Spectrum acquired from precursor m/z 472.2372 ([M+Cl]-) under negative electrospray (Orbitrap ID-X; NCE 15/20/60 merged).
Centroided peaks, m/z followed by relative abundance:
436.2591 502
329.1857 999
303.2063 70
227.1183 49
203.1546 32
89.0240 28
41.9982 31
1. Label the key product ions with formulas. 436.2591 C26H34N3O3-, 329.1857 C19H25N2O3-, 303.2063 C18H27N2O2-, 227.1183 C14H15N2O-, 203.1546 C13H19N2-, 41.9982 CNO-
2. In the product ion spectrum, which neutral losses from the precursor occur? ClH (hydrogen chloride) to 436.2591
3. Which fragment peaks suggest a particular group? 41.9982 = cyanate
4. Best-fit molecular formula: C26H35N3O3
5. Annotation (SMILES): O=C(Nc1ccc(C)cc1)Nc1cc(C2CC2C(=O)O)ccc1N(CC(C)C)CC(C)C
6. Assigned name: IDO-IN-4
